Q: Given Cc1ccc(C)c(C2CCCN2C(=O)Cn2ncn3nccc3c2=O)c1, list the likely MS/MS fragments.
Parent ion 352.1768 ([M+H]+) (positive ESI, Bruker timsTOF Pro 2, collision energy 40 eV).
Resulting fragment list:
strong (>30%): 149.047 [C6H5N4O+]
medium (5-30%): 95.025 144.094 [C11H12+] 159.118 [C12H15+]
weak (<5%): 105.071 [C8H9+] 119.086 [C9H11+] 129.071 [C10H9+] 131.086 [C10H11+]
